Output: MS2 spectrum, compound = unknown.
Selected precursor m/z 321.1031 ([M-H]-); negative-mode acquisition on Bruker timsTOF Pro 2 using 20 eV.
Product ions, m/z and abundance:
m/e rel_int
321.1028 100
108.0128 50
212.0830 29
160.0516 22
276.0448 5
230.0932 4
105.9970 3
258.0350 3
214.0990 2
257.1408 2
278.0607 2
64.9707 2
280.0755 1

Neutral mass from [M-H]-: 321.1031 + 1.0073 = 322.1104 Da.
Filtering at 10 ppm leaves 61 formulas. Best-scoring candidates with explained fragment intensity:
C14H18N4O3S +1.3 ppm, 100%
C12H20FN2O5P +3.1 ppm, 97%
C10H22F3N2O2PS +3.7 ppm, 100%
C12H23N2O4PS -3.8 ppm, 100%
C13H23ClN2O3S -4.4 ppm, 100%
Result: C14H18N4O3S (+1.3 ppm, RDBE 8). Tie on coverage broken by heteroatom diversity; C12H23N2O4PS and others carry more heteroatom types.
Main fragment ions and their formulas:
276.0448 C12H10N3O3S-, loss of dimethylamine or ethylamine (C2H7N)
212.0830 C12H10N3O-, loss of C2H7NO2S
160.0516 C8H6N3O-, loss of C6H11NO2S
108.0128 C2H6NO2S-, loss of C12H11N3O
105.9970 C2H4NO2S-, loss of C12H13N3O
Substructures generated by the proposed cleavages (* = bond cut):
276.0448 *S(=O)(=O)C1CCN(C(=O)c2cccc3cn[nH]c23)C1
212.0830 *C1CCN(C(=O)c2cccc3cn[nH]c23)C1
160.0516 *N(*)C(=O)c1cccc2cn[nH]c12
108.0128 *S(=O)(=O)NCC
Hit: N-ethyl-1-(1H-indazole-7-carbonyl)pyrrolidine-3-sulfonamide, C14H18N4O3S, CCNS(=O)(=O)C1CCN(C(=O)c2cccc3cn[nH]c23)C1
